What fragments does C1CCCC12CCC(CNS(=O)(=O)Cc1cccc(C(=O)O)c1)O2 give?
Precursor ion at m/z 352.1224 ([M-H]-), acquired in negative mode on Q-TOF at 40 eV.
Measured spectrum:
dominant, above 30% of base peak:
218.0861
intermediate, 5-30%:
170.0280,200.0753
minor, below 5%:
308.1326
